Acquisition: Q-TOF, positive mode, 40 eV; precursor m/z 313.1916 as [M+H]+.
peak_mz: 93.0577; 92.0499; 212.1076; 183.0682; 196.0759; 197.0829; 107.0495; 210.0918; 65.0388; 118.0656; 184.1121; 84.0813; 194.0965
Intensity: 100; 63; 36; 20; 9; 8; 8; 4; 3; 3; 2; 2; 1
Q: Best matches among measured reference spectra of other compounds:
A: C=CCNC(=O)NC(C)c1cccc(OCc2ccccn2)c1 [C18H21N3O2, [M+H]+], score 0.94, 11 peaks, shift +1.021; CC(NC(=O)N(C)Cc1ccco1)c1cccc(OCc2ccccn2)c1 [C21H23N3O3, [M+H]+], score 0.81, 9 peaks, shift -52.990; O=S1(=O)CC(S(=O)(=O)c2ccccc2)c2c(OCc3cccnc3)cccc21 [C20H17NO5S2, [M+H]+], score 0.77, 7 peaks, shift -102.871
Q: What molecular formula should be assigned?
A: C19H24N2O2
Q: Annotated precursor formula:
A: C19H25N2O2+
Q: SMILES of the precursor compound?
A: CC(NCC1(O)CCC1)c1cccc(OCc2ccccn2)c1
